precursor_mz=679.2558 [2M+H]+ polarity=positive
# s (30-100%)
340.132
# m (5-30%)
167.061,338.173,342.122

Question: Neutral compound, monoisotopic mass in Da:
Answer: 339.1237
Question: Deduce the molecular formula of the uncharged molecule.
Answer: C17H22ClNO4
Question: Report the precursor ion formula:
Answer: C34H45Cl2N2O8+
Question: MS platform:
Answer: Bruker timsTOF Pro 2
Question: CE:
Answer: stepped 20/40 eV
Question: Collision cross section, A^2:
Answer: 243.0
